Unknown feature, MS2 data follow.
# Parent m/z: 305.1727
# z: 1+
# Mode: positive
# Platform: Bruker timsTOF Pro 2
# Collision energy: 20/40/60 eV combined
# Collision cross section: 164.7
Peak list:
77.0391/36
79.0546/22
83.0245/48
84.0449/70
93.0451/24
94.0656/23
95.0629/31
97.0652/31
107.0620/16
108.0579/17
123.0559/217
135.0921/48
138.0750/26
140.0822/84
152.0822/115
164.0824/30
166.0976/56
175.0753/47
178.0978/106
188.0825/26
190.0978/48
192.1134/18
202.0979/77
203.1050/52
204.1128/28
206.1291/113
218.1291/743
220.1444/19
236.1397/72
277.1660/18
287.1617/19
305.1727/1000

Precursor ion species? [M+H]+. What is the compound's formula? C14H20N6O2. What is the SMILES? COc1cc(C)nc(N2CCCC(O)(Cn3ccnn3)C2)n1.
